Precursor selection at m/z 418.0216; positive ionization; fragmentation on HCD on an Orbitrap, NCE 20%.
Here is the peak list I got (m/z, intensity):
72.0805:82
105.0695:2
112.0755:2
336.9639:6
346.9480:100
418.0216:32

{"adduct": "[M+H]+", "neutral_losses": "C4H9N (pyrrolidine) to 346.9480", "formula": "C18H16BrN3O2S", "groups": "amide; benzene ring; pyrrolidine; thiophene; pyrimidine; aryl bromide", "smiles": "O=C(Cn1cnc2scc(-c3ccc(Br)cc3)c2c1=O)N1CCCC1"}
